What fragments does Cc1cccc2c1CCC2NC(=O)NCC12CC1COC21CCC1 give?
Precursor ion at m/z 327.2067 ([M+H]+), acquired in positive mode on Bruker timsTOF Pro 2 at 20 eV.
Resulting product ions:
119.0859 [414](C9H11+) 125.0967 [207](C8H13O+) 131.0859 [1000](C10H11+) 136.1125 [428](C9H14N+) 154.1233 [218](C9H16NO+) 179.1188 [231](C10H15N2O+)
197.1293 [702](C10H17N2O2+) 327.2078 [568](C20H27N2O2+)
Ion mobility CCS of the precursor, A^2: 178.2
